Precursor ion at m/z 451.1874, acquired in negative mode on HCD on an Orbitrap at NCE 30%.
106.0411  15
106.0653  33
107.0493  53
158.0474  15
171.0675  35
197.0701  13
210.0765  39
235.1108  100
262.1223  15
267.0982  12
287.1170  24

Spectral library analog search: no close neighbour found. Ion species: [M-H]-. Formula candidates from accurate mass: C15H32ClF3N6O2S (-0.3 ppm), C22H29FN2O7 (-2.7 ppm), C26H24N6O2 (-3.1 ppm), C25H31ClF2O3 (+3.8 ppm); 99 CHNOPSFCl formulas within 5 ppm. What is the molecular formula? C26H24N6O2. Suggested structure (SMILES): CC1=C(C(=O)Nc2ccccc2C)C(c2ccccc2OCc2ccccc2)n2nnnc2N1. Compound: 7-[2-(benzyloxy)phenyl]-5-methyl-N-(2-methylphenyl)-4,7-dihydrotetraazolo[1,5-a]pyrimidine-6-carboxamide.
